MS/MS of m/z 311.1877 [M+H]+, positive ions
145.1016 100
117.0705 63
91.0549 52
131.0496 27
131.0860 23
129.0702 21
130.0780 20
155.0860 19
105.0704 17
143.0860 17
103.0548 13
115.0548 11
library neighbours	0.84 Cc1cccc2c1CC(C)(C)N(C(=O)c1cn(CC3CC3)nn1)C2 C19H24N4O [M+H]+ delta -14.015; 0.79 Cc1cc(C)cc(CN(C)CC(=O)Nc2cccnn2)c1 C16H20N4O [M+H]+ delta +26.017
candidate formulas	C15H23FN4O2 (-0.3 ppm), C18H22N4O (+3.4 ppm), C18H30S2 (+4.9 ppm), C13H28FN2O3P (-5.6 ppm); 22 CHNOPSFCl formulas within 10 ppm
formula	C18H22N4O
fragments	145.1016 C11H13+, 117.0705 C9H9+, 91.0549 C7H7+
groups	amide; benzene ring; pyrrolidine
smiles	O=C(N1CCC(c2nnc[nH]2)C1)C1(CCc2ccccc2)CC1
instrument	Bruker timsTOF Pro 2
collision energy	40 eV
ccs	171.0
